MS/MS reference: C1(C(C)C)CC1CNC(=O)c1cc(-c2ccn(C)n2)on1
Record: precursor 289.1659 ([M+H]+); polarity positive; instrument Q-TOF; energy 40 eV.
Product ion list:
strong (>30%): 109.040 [C5H5N2O+] 176.046 [C8H6N3O2+]
medium (5-30%): 148.051 [C7H6N3O+] 120.056 [C6H6N3+] 122.072 [C6H8N3+] 95.061 [C5H7N2+] 133.040 [C7H5N2O+]
weak (<5%): 132.056 [C7H6N3+] 107.061 [C6H7N2+] 194.057 134.072 [C7H8N3+] 146.048 [C8H6N2O+]
